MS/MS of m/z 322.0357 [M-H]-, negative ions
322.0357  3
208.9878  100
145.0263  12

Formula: C12H12F3NO4S
Precursor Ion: C12H11F3NO4S-
Smiles: C(=O)(O)C1CCCN1S(=O)(=O)c1cccc(C(F)(F)F)c1
Instrument: Orbitrap ID-X
Collision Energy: NCE 30
